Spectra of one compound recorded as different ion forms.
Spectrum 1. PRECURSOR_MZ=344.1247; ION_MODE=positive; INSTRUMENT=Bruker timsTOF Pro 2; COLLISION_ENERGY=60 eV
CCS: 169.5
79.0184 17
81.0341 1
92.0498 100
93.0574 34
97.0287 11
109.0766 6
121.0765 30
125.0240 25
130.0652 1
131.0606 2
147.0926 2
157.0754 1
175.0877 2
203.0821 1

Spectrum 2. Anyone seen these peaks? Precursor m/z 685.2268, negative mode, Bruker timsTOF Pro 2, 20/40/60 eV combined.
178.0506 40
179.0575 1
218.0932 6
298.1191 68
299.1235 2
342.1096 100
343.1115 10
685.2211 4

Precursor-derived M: 343.1174 from 344.1247 as [M+H]+, 343.1170 from 685.2268 as [2M-H]-.
Q: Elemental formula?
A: C17H17N3O5
Q: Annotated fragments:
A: from the [M+H]+ precursor, 125.0240 C6H5O3+; 121.0765 C7H9N2+; 93.0574 C6H7N+; 92.0498 C6H6N+; 79.0184 C5H3O+
Q: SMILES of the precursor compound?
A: O=C(O)c1ccc(CNC(=O)C2CC(=O)N(Cc3ccccn3)C2)o1
